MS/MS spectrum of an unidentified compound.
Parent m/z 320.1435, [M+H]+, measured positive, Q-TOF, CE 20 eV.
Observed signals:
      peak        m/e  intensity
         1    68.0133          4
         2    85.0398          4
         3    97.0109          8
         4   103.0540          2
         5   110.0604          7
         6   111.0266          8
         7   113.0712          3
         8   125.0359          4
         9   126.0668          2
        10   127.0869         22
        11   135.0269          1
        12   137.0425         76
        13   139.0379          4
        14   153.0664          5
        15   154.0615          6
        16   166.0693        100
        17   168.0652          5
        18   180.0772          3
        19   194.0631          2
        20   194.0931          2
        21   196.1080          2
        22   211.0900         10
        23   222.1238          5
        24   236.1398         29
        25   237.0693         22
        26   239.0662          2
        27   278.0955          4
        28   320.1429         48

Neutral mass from [M+H]+: 320.1435 - 1.0073 = 319.1362 Da.
Mass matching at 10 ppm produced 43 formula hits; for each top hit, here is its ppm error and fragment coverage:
C13H22FN3O3S -1.2 ppm, 90%
C16H21N3O2S +2.4 ppm, 97%
C9H18FN9OS +7.3 ppm, 94%
We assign C16H21N3O2S, which fits the MS/MS peaks best (+2.4 ppm; RDBE = 8).
Observed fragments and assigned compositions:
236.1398 C12H18N3O2+, loss of C4H4S
211.0900 C10H15N2OS+, loss of C6H7NO
166.0693 C9H12NS+, loss of C7H10N2O2
137.0425 C8H9S+, loss of C8H13N3O2
127.0869 C6H11N2O+, loss of C10H11NOS
111.0266 C6H7S+, loss of C10H15N3O2
97.0109 C5H5S+, loss of C11H17N3O2
Assign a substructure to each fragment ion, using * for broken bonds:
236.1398 *C1CCCN1CC(=O)Nc1cc(C(C)C)no1
211.0900 *NC(=O)CN1CCCC1c1cccs1
166.0693 *CN1CCCC1c1cccs1
137.0425 *CCCC(*)c1cccs1
Answer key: N-[3-(propan-2-yl)-1,2-oxazol-5-yl]-2-[2-(thiophen-2-yl)pyrrolidin-1-yl]acetamide (C16H21N3O2S); SMILES c1ccsc1C1CCCN1CC(=O)Nc1cc(C(C)C)no1
